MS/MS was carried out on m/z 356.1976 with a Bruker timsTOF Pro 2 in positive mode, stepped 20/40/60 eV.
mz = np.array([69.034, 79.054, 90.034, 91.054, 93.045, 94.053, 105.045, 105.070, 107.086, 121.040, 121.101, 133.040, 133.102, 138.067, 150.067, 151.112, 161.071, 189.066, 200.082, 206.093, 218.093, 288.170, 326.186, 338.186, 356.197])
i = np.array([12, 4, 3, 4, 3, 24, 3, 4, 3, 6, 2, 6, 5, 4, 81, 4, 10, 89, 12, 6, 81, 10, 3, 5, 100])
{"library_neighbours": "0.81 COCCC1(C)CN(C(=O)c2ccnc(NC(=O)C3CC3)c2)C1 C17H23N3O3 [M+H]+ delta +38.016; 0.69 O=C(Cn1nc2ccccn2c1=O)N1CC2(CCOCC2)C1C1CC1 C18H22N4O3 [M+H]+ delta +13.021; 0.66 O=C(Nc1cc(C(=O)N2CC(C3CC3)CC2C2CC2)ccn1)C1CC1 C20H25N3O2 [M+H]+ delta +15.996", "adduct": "[M+H]+", "candidate_formulas": "C20H25N3O3 (+2.1 ppm), C10H23F6N7 (-4.5 ppm), C11H30N7O2PS (-4.5 ppm), C20H25F4N (-5.6 ppm), C25H25NO (-9.3 ppm); 42 CHNOPSFCl formulas within 10 ppm", "formula": "C20H25N3O3", "precursor_ion": "C20H26N3O3+", "smiles": "c1cc(C(=O)N2CC3(CCOCC3)C2C2CC2)cc(NC(=O)C2CC2)n1", "name": "N-(4-{1-cyclopropyl-7-oxa-2-azaspiro[3.5]nonane-2-carbonyl}pyridin-2-yl)cyclopropanecarboxamide"}
